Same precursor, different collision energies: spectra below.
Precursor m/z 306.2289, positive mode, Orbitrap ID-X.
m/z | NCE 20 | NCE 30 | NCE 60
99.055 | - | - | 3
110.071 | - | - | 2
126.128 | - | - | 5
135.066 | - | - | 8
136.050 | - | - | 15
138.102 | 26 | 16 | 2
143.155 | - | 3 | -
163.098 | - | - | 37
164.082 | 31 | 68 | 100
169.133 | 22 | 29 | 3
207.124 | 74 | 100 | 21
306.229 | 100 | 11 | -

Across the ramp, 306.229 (C16H28N5O+) is the base peak at the low end and 164.082 (C8H10N3O+) at the high end.
Name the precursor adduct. [M+H]+
Assign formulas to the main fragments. 207.124 C10H15N4O+, 169.133 C9H17N2O+, 164.082 C8H10N3O+, 163.098 C8H11N4+, 138.102 C7H12N3+, 136.050 C6H6N3O+
Best-fit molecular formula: C16H27N5O
Structure, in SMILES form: C1CCN(CCNC(=O)c2c(C)nn3c2NCCC3)CC1C
